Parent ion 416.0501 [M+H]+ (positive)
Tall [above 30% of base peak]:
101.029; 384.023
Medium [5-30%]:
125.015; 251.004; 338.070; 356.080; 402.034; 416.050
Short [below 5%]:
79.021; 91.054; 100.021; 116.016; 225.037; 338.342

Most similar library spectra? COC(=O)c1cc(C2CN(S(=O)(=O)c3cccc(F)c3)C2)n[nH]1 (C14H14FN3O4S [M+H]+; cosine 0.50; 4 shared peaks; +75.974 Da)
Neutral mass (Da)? 415.0427
Identify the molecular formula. C16H18ClN3O4S2
Fragment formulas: 402.034 C15H17ClN3O4S2+, 384.023 C15H15ClN3O3S2+, 125.015 C7H6Cl+, 101.029 C4H7NS+
Which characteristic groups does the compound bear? ester; methoxy; sulfonamide; thioether; benzene ring; pyrazole; aryl chloride
Report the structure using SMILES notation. COC(=O)c1cn(Cc2ccc(Cl)cc2)nc1S(=O)(=O)N1CCSCC1
Instrument: Orbitrap ID-X
Energy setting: NCE 15
